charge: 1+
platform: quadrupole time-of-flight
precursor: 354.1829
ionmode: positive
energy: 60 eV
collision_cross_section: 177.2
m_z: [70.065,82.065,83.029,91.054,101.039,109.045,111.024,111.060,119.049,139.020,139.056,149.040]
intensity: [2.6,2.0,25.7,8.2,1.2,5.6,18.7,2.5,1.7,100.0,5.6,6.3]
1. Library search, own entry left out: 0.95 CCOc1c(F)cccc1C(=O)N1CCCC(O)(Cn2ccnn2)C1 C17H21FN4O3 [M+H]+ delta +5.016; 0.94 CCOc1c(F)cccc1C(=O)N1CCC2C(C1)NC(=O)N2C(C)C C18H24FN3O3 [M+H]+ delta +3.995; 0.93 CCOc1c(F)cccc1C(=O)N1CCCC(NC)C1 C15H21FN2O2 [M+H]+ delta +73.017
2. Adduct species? [M+H]+
3. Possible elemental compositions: C19H28ClNO3 (-0.4 ppm), C17H24FN3O4 (+1.5 ppm), C17H25ClFN5 (-7.4 ppm); 46 CHNOPSFCl formulas within 10 ppm
4. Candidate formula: C17H24FN3O4
5. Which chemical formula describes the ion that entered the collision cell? C17H25FN3O4+
6. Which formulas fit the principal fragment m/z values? 149.040 C9H6FO+; 139.020 C7H4FO2+; 111.024 C6H4FO+; 91.054 C7H7+; 83.029 C5H4F+
7. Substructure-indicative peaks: 109.045 = fluorobenzyl
8. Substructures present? amide, tertiary amine, benzene ring, morpholine, aryl fluoride
9. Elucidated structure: CCOc1c(F)cccc1C(=O)N1CCOC(CN(C)CC(N)=O)C1
